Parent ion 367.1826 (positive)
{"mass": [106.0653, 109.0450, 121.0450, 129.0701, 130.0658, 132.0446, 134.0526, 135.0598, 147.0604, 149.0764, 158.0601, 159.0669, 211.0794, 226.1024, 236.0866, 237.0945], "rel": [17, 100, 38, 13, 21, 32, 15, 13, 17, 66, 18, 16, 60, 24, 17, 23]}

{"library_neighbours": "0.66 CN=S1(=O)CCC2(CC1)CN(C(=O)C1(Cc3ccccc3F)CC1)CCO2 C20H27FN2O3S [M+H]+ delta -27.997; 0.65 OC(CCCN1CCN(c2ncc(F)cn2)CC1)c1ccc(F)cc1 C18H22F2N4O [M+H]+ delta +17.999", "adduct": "[M+H]+", "candidate_formulas": "C22H23FN2O2 (+2.6 ppm), C10H26N10OS2 (+5.7 ppm), C21H31ClOS (-8.4 ppm); 60 CHNOPSFCl formulas within 10 ppm", "formula": "C22H23FN2O2", "fragments": "211.0794 C14H10FN+, 149.0764 C10H10F+, 132.0446 C8H6NO+, 121.0450 C8H6F+, 109.0450 C7H6F+", "rdbe": "12", "smiles": "C1CCC(=O)N1Cc1cccc(NC(=O)C2(c3cccc(F)c3)CCC2)c1", "instrument": "Bruker timsTOF Pro 2", "collision_energy": "60 eV", "ccs": "189.6"}
